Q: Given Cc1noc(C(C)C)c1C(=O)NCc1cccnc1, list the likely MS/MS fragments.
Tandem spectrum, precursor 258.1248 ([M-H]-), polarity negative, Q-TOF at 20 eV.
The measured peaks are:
258.125 | 100
124.077 | 65
166.074 | 17
105.047 | 16
133.040 | 16
201.102 | 15
243.102 | 10
83.052 | 5
CCS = 163.9
